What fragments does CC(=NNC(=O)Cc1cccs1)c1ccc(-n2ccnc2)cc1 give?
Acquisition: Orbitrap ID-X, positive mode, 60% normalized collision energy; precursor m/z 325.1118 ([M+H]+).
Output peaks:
144.0680 74
145.0758 6
158.0837 51
164.0274 13
170.0712 100
171.0917 6
186.1025 38
